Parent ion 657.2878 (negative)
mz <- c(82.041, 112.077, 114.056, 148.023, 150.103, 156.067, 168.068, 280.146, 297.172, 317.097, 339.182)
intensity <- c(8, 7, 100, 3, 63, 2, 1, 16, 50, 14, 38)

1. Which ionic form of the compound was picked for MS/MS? [2M-H]-
2. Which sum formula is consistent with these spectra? C16H19N5O3
3. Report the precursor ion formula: C32H37N10O6-
4. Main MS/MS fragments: 114.056 C5H8NO2-; 82.041 C3H4N3-
5. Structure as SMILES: N(C(=O)C1CC(=O)N(Cc2ccc(OC)cc2)C1)c1n[nH]c(C)n1
6. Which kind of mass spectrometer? Bruker timsTOF Pro 2
7. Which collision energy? 60 eV
8. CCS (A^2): 251.2
